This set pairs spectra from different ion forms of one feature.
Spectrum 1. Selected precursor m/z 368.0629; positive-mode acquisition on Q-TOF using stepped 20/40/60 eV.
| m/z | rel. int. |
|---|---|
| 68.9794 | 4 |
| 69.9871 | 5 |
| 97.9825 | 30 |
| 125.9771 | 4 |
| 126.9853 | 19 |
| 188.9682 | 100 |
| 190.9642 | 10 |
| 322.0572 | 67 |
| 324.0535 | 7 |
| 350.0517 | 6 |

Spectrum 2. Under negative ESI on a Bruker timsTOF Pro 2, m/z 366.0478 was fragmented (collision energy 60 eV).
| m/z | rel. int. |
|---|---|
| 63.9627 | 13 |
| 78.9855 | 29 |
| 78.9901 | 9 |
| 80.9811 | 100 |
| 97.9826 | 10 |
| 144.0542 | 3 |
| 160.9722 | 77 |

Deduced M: 367.0556 from 368.0629 as [M+H]+, 367.0551 from 366.0478 as [M-H]-.
Formula: C16H17NO5S2
Fragments: from the [M-H]- precursor, 160.9722 C5H5O2S2-, 80.9811 C4HS-, 78.9855 CH3O2S-, 63.9627 O2S-
Smiles: CC(CNC(=O)c1ccc(S(C)(=O)=O)s1)(C(=O)O)c1ccccc1
